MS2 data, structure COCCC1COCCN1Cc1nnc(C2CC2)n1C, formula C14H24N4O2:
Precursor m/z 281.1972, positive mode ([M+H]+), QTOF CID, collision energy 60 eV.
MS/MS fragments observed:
masses = [100.076, 70.066, 72.082];
heights = [1000, 85, 60];
ion = ["C5H10NO+", "C4H8N+", "C4H10N+"]
